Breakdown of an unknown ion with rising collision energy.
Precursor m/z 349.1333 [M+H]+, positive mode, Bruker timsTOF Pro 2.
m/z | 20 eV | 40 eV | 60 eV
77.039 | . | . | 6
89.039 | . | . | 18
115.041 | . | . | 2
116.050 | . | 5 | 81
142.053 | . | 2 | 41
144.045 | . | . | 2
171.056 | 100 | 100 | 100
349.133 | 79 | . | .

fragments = 171.056 C10H7N2O+
formula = C16H20N4O3S
smiles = n1(-c2ccccc2)ccc(C(=O)N2CCN(S(=O)(=O)CC)CC2)n1
name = 1-(ethanesulfonyl)-4-(1-phenyl-1H-pyrazole-3-carbonyl)piperazine
